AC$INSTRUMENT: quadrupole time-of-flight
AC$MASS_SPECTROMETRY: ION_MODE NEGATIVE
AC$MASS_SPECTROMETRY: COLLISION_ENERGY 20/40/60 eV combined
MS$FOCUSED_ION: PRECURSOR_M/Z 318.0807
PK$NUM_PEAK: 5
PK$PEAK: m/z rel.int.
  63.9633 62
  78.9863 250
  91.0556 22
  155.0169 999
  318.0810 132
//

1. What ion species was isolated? [M-H]-
2. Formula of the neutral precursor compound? C16H17NO4S
3. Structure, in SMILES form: COc1ccc(CNC(=O)c2ccccc2S(C)(=O)=O)cc1
4. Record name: 2-methanesulfonyl-N-[(4-methoxyphenyl)methyl]benzamide
